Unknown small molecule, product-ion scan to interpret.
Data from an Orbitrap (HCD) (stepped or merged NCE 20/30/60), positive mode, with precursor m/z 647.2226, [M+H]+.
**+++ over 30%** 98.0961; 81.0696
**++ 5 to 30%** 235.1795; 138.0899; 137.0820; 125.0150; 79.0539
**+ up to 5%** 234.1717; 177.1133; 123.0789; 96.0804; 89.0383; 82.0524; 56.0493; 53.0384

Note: [M+H]+ assumed; M = 647.2226 - 1.0073 = 646.2153 Da.
formula_candidates=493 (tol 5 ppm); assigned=C30H39ClN6O4S2; error=-1.5 ppm; rdbe=14
What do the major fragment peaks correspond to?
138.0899 C6H10N4+, loss of C24H30ClN2O4S2
137.0820 C6H9N4+, loss of C24H31ClN2O4S2
125.0150 C7H6Cl+, loss of C23H34N6O4S2; chlorobenzyl
98.0961 C6H12N+, loss of C24H28ClN5O4S2
81.0696 C6H9+, loss of C24H31ClN6O4S2
Cleaved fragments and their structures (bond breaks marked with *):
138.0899 *N(*)Cc1ccnc(NC)n1
137.0820 *N(*)Cc1ccnc(NC)n1
125.0150 *Cc1ccc(Cl)cc1
98.0961 *C1CCC(N)CC1
Identification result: Deltasonamide 2 (C30H39ClN6O4S2) with SMILES CNc1nccc(CN(C2CCC(N)CC2)S(=O)(=O)c2ccc(S(=O)(=O)N(Cc3ccc(Cl)cc3)C3CCCC3)cc2)n1.
